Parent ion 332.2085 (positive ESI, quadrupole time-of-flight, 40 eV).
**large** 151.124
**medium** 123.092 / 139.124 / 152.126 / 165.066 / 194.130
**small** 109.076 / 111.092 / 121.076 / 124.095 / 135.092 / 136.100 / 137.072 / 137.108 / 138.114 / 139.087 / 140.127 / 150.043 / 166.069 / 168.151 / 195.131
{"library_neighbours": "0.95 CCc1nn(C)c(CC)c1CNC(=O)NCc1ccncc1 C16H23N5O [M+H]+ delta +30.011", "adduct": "[M+H]+", "formula": "C17H25N5O2", "fragments": "194.130 C10H16N3O+, 165.066 C8H9N2O2+, 151.124 C9H15N2+, 139.124 C8H15N2+, 123.092 C7H11N2+", "smiles": "CCc1nn(C)c(CC)c1CNC(=O)Nc1ccc(OC)nc1C", "name": "3-[(3,5-diethyl-1-methyl-1H-pyrazol-4-yl)methyl]-1-(6-methoxy-2-methylpyridin-3-yl)urea"}
